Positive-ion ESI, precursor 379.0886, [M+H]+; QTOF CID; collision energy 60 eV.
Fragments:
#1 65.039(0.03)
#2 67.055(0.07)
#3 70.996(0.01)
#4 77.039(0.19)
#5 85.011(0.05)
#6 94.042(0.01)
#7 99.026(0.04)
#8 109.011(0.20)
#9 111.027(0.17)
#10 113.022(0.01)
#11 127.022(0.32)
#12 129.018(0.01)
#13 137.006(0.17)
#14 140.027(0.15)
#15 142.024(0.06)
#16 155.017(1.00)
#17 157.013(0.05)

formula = C18H19ClN2O3S
smiles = Cc1sc(C(=O)O)cc1CN(C)C1CCN(c2ccccc2Cl)C1=O
